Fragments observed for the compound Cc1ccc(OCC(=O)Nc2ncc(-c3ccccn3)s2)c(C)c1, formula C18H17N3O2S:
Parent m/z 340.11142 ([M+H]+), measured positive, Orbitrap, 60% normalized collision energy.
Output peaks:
          m/z (Th)  RelativeIntensity
         105.06992                 21
         118.05266                 15
         119.06048                 86
         136.02170                 24
         163.03271                 14
         176.04062                 15
         177.03583                100
         190.04362                 23
